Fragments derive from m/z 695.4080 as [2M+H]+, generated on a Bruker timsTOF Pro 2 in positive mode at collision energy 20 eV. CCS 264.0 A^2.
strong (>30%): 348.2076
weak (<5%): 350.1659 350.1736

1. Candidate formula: C22H25N3O
